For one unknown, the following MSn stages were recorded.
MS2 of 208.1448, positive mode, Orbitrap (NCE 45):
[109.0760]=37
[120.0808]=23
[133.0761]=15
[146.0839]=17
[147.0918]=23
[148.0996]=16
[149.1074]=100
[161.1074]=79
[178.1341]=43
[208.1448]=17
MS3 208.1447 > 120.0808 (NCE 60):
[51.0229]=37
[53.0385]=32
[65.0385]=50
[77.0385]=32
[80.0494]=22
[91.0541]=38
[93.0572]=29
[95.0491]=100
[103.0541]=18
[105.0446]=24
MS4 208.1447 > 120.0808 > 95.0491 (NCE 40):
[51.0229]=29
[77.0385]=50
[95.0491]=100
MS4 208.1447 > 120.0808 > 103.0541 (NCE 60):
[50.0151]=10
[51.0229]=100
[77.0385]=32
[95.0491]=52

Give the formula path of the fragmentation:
C11H18N3O+ -(C3H8N2O)-> C8H10N+ -(H3N)-> C8H7+
ADDUCT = [M+H]+
FORMULA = C11H17N3O
SMILES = C1CNC2(CCOCC2)c2ncn(C)c21
